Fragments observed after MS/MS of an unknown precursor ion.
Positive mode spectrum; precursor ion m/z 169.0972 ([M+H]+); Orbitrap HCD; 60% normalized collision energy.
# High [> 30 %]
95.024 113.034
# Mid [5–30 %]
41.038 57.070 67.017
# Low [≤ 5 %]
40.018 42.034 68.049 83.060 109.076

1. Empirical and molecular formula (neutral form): C8H12N2O2
2. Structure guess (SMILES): n1(C(C)CC)ccc(C(=O)O)n1
